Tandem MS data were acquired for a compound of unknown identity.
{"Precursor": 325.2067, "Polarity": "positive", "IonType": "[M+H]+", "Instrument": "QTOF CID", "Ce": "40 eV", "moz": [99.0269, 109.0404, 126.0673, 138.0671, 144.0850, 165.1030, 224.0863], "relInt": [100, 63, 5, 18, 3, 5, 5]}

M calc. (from [M+H]+): 325.2067 - 1.0073 = 324.1994 Da
Q: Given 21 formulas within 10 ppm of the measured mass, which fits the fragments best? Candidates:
C13H29FN4O2S -0.3 ppm, 100%
C16H28N4OS +3.2 ppm, 100%
C13H26F2N4O3 +6.6 ppm, 96%
C9H25FN10S +8.0 ppm, 100%
C13H24N8O2 -8.6 ppm, 98%
The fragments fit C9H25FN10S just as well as C16H28N4OS, but the true formula is C16H28N4OS (+3.2 ppm, RDBE 5).
Annotated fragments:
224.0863 C10H14N3OS+, loss of C6H15N
165.1030 C9H13N2O+, loss of C7H16N2S
138.0671 C6H8N3O+, loss of C10H21NS
126.0673 C5H8N3O+, loss of C11H21NS
109.0404 C5H5N2O+, loss of C11H24N2S
99.0269 C5H7S+, loss of C11H22N4O
Matched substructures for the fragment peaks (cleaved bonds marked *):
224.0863 *n1nc(C(=O)NCC2(*)CCSC2)cc1C
165.1030 *C(=O)c1cc(C)n(C(C)(C)C)n1
138.0671 *CNC(=O)c1cc(C)n(*)n1
126.0673 *NC(=O)c1cc(C)n(*)n1
Name: 1-tert-butyl-N-{[3-(dimethylamino)thiolan-3-yl]methyl}-5-methyl-1H-pyrazole-3-carboxamide; Formula: C16H28N4OS; SMILES: Cc1cc(C(=O)NCC2(N(C)C)CCSC2)nn1C(C)(C)C
